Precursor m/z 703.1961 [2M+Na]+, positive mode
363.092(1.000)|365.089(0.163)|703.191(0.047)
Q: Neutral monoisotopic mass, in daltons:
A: 340.1028
Q: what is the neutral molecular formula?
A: C14H20N4O2S2
Q: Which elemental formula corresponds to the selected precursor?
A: C28H40N8NaO4S4+
Q: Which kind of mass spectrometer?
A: Bruker timsTOF Pro 2
Q: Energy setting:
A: 20 eV
Q: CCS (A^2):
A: 261.3
